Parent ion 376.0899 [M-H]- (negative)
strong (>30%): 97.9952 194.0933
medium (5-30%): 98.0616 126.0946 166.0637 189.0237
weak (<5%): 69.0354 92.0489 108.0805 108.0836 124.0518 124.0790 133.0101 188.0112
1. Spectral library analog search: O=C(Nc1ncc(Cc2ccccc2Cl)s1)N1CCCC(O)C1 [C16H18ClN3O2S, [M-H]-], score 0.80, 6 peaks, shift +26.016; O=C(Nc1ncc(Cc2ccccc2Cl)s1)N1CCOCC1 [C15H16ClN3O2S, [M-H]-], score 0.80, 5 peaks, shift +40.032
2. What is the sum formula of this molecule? C18H20ClN3O2S
3. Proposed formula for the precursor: C18H19ClN3O2S-
4. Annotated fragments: 108.0805 C7H10N-; 98.0616 C5H8NO-; 97.9952 C3H2N2S-
5. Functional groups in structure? urea; benzene ring; morpholine; thiazole; aryl chloride
6. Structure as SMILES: O=C(Nc1ncc(Cc2ccccc2Cl)s1)N1CCOC2(CCC2)C1
7. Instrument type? Bruker timsTOF Pro 2
8. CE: 60 eV
9. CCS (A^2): 197.8
